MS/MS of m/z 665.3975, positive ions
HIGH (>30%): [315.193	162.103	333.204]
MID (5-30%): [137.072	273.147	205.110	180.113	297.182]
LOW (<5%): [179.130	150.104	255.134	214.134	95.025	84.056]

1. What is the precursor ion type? [2M+H]+
2. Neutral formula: C16H24N6O2
3. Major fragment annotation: 333.204 C16H25N6O2+, 315.193 C16H23N6O+, 297.182 C16H21N6+, 273.147 C13H17N6O+, 205.110 C10H13N4O+, 180.113 C9H14N3O+, 162.103 C9H12N3+, 137.072 C7H9N2O+
4. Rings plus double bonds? 8
5. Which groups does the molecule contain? amide, alcohol, pyrazole
6. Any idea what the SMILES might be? CCCn1nccc1C(=O)NCC1CC(c2nncn2C)CC1O
7. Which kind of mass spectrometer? Bruker timsTOF Pro 2
8. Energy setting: 60 eV
9. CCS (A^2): 250.3
